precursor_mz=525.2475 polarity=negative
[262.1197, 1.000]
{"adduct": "[2M-H]-", "neutral_mass": "263.1270", "formula": "C13H17N3O3", "instrument": "Bruker timsTOF Pro 2", "collision_energy": "20 eV", "ccs": "228.2"}
